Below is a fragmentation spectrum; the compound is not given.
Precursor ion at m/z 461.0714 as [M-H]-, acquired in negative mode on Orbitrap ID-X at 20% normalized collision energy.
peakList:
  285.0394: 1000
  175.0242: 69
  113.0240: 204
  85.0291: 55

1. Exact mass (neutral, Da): 462.0798
2. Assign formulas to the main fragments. 285.0394 C15H9O6-; 175.0242 C6H7O6-; 113.0240 C5H5O3-; 85.0291 C4H5O2-
3. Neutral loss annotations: C6H8O6 (an anhydro-hexuronic acid) to 285.0394
4. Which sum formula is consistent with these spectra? C21H18O12
5. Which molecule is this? Scutellarin
6. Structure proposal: O=C(O)C1OC(Oc2cc3oc(-c4ccc(O)cc4)cc(=O)c3c(O)c2O)C(O)C(O)C1O
7. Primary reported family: Lamiaceae
